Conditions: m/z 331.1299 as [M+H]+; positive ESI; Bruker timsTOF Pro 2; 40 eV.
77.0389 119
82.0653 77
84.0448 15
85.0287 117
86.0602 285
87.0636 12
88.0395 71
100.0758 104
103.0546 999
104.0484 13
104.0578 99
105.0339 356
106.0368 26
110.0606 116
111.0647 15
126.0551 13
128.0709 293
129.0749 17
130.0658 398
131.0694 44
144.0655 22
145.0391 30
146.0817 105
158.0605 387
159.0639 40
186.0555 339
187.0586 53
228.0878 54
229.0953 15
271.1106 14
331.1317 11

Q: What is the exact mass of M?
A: 330.1216
Q: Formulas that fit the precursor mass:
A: C10H15F5N6O (-0.4 ppm), C10H24ClN4O4P (+0.8 ppm), C17H18N2O5 (+3.2 ppm), C15H20F2N2O2S (+3.8 ppm), C16H19N4O2P (-5.9 ppm); 62 CHNOPSFCl formulas within 10 ppm
Q: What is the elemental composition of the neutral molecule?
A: C17H18N2O5
Q: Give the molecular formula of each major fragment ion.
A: 186.0555 C11H8NO2+; 158.0605 C10H8NO+; 130.0658 C9H8N+; 128.0709 C6H10NO2+; 110.0606 C6H8NO+; 86.0602 C4H8NO+; 85.0287 C4H5O2+; 77.0389 C6H5+
Q: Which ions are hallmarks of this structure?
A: 100.0758 = methylene-morpholinium; 77.0389 = phenyl
Q: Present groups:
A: carboxylic acid, amide, benzene ring, morpholine
Q: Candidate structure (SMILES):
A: O=C(O)CC1CN(C(=O)Cc2coc(-c3ccccc3)n2)CCO1
